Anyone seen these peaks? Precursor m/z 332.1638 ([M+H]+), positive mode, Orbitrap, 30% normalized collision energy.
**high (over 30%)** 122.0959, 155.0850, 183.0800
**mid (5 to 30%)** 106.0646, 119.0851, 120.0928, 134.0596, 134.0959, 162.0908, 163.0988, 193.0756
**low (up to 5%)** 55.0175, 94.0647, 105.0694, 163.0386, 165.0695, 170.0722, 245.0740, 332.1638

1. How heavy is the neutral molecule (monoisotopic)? 331.1572
2. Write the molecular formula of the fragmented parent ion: C22H22NO2+
3. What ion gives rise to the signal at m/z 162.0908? C10H12NO+
4. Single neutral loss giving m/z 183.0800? C9H11NO
5. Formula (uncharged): C22H21NO2
6. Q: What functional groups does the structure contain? amide, benzene ring
7. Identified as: 2-([1,1'-biphenyl]-2-yloxy)-N-(4-ethylphenyl)acetamide
8. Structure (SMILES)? CCc1ccc(NC(=O)COc2ccccc2-c2ccccc2)cc1
